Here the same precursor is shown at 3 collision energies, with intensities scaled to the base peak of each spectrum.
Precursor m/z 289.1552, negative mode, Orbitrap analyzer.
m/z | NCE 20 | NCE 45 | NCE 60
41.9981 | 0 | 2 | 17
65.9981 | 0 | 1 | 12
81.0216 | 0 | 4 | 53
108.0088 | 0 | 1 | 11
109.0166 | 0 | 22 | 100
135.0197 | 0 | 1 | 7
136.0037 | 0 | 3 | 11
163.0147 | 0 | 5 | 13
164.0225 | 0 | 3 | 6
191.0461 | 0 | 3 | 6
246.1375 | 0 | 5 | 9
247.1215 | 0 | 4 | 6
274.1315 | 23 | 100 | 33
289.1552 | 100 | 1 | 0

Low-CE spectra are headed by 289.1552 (C16H21N2O3-); high-CE spectra are headed by 109.0166 (C5H3NO2-).
ADDUCT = [M-H]-
FORMULA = C16H22N2O3
SMILES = COc1c[nH]c(C(=O)NC2CC2C2CCCCC2)cc1=O
